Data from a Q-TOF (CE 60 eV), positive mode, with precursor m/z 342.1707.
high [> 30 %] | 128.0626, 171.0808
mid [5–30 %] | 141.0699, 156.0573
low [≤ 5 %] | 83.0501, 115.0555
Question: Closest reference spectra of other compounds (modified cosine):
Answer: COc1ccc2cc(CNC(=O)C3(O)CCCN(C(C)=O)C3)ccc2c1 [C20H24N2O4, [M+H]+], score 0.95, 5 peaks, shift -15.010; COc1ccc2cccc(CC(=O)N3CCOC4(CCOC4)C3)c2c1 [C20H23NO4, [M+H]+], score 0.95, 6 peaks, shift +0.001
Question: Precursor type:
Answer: [M+H]+
Question: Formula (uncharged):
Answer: C20H23NO4
Question: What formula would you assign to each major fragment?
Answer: 171.0808 C12H11O+; 156.0573 C11H8O+; 141.0699 C11H9+; 128.0626 C10H8+; 83.0501 C5H7O+
Question: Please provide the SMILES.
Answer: COc1ccc2cccc(CC(=O)N3CCOCC34CCOC4)c2c1
Question: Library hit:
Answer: 1-{2,9-dioxa-6-azaspiro[4.5]decan-6-yl}-2-(7-methoxynaphthalen-1-yl)ethan-1-one
